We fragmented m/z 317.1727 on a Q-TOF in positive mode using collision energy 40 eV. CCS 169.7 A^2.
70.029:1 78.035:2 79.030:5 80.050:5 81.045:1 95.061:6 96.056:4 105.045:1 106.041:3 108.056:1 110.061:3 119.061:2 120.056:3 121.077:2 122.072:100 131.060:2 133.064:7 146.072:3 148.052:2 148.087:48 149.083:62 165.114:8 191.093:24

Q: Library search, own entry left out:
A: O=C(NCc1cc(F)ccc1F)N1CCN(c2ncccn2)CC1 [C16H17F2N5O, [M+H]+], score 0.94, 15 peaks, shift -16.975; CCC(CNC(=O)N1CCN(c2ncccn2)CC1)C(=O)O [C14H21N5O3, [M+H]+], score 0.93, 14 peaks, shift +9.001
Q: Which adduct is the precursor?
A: [M+H]+
Q: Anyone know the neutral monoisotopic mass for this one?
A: 316.1648
Q: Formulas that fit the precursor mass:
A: C9H26Cl2N8 (-1.0 ppm), C15H20N6O2 (+2.1 ppm), C20H25FS (-2.1 ppm), C20H22F2O (+4.9 ppm), C10H18F2N10 (-9.4 ppm); 32 CHNOPSFCl formulas within 10 ppm
Q: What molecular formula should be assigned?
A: C15H20N6O2
Q: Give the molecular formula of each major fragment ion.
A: 191.093 C9H11N4O+; 165.114 C8H13N4+; 149.083 C7H9N4+; 148.087 C8H10N3+; 122.072 C6H8N3+; 95.061 C5H7N2+; 80.050 C5H6N+; 79.030 C4H3N2+
Q: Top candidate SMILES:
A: CCc1noc(C)c1NC(=O)N1CCN(c2ncccn2)CC1
Q: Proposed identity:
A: N-(3-ethyl-5-methyl-1,2-oxazol-4-yl)-4-(pyrimidin-2-yl)piperazine-1-carboxamide
